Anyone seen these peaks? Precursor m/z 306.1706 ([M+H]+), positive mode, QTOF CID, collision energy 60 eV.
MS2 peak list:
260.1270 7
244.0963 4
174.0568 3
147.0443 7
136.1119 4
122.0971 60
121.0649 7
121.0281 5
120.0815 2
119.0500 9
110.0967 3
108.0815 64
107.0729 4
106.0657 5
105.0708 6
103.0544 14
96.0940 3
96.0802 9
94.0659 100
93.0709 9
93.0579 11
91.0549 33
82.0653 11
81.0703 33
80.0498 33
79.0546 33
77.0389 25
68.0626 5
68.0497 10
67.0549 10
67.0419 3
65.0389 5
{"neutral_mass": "305.1627", "formula": "C17H23NO4", "precursor_ion": "C17H24NO4+", "groups": "carboxylic acid, alcohol, tertiary amine, benzene ring, piperidine, pyrrolidine", "smiles": "CC1C(O)CC2CCC1N2CCOc1cccc(C(=O)O)c1"}
